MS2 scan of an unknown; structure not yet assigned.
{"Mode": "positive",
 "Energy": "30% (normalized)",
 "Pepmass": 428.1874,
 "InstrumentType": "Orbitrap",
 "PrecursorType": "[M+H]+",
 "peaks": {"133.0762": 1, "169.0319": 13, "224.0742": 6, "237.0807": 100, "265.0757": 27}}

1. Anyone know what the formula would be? C20H25N7O2S
2. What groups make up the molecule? amide, lactam, aniline nitrogen, pyridine, piperazine, pyrrolidine
3. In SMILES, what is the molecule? c1(N2CCN(C(=O)C3CCCN3c3nnc(N4CCCC4=O)s3)CC2)ccccn1
